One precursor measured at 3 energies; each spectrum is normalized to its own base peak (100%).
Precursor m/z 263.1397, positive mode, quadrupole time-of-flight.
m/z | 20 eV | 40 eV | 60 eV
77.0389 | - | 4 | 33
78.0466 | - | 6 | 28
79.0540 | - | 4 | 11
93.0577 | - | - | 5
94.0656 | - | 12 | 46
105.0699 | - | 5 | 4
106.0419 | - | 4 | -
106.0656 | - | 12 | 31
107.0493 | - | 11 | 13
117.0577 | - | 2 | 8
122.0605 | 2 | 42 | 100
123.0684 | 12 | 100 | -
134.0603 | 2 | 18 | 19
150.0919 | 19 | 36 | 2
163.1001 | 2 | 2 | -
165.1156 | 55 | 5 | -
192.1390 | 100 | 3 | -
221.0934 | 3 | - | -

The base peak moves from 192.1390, C12H18NO+, at the lowest energy to 122.0605, C7H8NO+, at the highest.
{"adduct": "[M+H-NH3]+", "fragments": "192.1390 C12H18NO+, 165.1156 C10H15NO+, 150.0919 C9H12NO+, 134.0603 C8H8NO+, 123.0684 C7H9NO+, 122.0605 C7H8NO+, 107.0493 C7H7O+, 106.0656 C7H8N+", "formula": "C14H21N3O3", "smiles": "CCCOc1cc(C)ccc1NC(C)C(=O)NC(N)=O"}
